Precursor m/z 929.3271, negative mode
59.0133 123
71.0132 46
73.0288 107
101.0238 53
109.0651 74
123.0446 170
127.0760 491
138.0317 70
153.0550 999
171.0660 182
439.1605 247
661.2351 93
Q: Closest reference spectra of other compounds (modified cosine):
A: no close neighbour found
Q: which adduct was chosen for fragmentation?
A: [M-H]-
Q: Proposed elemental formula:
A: C42H58O23
Q: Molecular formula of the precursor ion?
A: C42H57O23-
Q: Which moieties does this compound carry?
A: ester; alcohol; glycoside; benzene ring
Q: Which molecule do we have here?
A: Gymnoside III
Q: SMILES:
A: CC(=O)OCC1OC(OC(CC(=O)OCc2ccc(OC3OC(CO)C(O)C(O)C3O)cc2)(CC(C)C)C(=O)OCc2ccc(OC3OC(CO)C(O)C(O)C3O)cc2)C(O)C(O)C1O
Q: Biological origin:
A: Gymnadenia conopsea
Q: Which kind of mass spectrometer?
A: Orbitrap ID-X, MSn scans merged into one pseudo-MS2
Q: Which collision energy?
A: NCE 15/20/40/60 merged
